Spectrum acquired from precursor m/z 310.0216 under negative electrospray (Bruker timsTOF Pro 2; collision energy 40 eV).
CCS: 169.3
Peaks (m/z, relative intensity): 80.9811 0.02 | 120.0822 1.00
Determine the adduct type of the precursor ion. [M-H]-
Neutral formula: C13H13NO4S2
Structure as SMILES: Cc1ccc(NS(=O)(=O)c2cc(C(=O)O)cs2)cc1C
Compound: 5-[(3,4-dimethylphenyl)sulfamoyl]thiophene-3-carboxylic acid
